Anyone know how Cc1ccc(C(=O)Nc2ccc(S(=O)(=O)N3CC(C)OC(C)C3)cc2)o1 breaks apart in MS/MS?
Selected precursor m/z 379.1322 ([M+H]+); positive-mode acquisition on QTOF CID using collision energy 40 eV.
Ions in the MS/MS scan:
200.071 100 C12H10NO2+
172.076 7 C11H10NO+
158.060 2 C10H8NO+
154.066 3 C11H8N+
144.081 4 C10H10N+
142.066 3 C10H8N+
114.092 5 C6H12NO+
109.029 54 C6H5O2+
98.097 5 C6H12N+
93.034 7 C6H5O+
65.039 4 C5H5+
Ion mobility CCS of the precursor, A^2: 195.7
